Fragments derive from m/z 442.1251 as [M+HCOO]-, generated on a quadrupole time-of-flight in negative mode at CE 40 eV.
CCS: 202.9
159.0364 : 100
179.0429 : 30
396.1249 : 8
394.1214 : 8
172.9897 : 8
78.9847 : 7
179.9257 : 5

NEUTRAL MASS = 397.1272
CANDIDATE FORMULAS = C18H21F2N3O3S (-0.7 ppm), C20H25ClFNO2S (-2.4 ppm), C18H22Cl2FN5 (+8.2 ppm); 151 CHNOPSFCl formulas within 10 ppm
FORMULA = C18H21F2N3O3S
PRECURSOR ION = C19H22F2N3O5S-
GROUPS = amide; sulfone; benzene ring; pyrazole; aryl fluoride
SMILES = c1cc(-n2ccc(C(=O)NC3CCC(CS(C)(=O)=O)CC3)n2)c(F)cc1F
